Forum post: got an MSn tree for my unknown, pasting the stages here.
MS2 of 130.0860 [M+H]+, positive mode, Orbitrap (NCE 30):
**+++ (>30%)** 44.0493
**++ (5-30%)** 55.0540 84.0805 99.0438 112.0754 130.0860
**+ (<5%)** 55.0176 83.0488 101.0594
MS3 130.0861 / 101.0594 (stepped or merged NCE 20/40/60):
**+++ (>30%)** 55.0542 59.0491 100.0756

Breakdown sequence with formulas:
C6H12NO2+, minus CH3N gives C5H9O2+
Q: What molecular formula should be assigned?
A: C6H11NO2
Q: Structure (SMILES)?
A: C(C(=O)O)C1CN(C)C1
